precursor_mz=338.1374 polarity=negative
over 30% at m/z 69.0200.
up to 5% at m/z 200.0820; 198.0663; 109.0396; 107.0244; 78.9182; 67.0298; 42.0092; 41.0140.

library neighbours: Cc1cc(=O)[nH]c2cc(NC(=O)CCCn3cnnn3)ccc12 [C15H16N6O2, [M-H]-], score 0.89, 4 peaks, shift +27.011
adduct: [M-H]-
neutral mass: 339.1444
candidate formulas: C9H22F4N5O2P (-0.1 ppm), C16H17N7O2 (+0.9 ppm), C11H20F3N7S (-1.8 ppm), C13H18FN7O3 (-2.5 ppm); 26 CHNOPSFCl formulas within 5 ppm
formula: C16H17N7O2
fragments: 198.0663 C11H8N3O-, 69.0200 CHN4-
smiles: Cn1ccnc1C(=O)c1cccc(NC(=O)CCCn2cnnn2)c1
instrument: Orbitrap ID-X
collision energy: NCE 60%
